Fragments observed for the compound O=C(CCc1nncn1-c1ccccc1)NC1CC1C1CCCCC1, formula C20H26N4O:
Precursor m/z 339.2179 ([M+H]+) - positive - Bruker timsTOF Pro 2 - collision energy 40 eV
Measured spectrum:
200.083:100[C11H10N3O+] 199.099:4[C11H11N4+] 172.088:17[C10H10N3+] 158.072:11[C9H8N3+] 146.072:6[C8H8N3+] 131.061:2
Collision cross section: 195.9
